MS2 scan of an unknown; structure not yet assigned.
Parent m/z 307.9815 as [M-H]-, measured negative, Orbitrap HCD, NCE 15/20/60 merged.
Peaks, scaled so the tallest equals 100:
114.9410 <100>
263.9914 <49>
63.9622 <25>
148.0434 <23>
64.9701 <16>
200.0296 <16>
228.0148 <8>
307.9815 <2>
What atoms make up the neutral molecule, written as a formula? C10H12ClNO4S2. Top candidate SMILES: O=C(O)c1cc(S(=O)(=O)N2CCCCC2)sc1Cl.
